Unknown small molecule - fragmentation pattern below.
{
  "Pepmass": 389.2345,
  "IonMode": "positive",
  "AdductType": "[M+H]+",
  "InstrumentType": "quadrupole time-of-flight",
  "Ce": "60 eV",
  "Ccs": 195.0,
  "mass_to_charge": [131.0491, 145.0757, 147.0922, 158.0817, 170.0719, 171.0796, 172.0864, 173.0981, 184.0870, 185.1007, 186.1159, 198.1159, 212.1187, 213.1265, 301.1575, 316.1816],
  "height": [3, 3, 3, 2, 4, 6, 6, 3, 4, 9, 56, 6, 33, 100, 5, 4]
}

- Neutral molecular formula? C24H28N4O
- Proper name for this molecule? 4-{1-[(4-{5H,6H,7H,8H-imidazo[1,2-a]pyridin-2-yl}phenyl)amino]ethyl}-N,N-dimethylbenzamide
- Proposed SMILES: CC(Nc1ccc(-c2cn3c(n2)CCCC3)cc1)c1ccc(C(=O)N(C)C)cc1
